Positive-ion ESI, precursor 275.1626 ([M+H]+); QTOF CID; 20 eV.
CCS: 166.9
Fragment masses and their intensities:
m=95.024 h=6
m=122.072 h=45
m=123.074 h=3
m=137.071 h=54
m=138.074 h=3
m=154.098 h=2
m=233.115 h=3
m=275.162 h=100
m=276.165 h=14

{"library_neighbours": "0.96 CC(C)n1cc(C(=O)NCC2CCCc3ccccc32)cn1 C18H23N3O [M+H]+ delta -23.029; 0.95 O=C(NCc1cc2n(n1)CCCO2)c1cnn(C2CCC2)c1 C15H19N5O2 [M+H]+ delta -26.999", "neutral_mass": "274.1542", "formula": "C13H18N6O", "precursor_ion": "C13H19N6O+", "fragments": "233.115 C10H13N6O+; 137.071 C7H9N2O+; 122.072 C6H8N3+; 95.024 C4H3N2O+", "smiles": "C(CC)n1nccc1C(=O)NC1CCCn2ncnc21"}
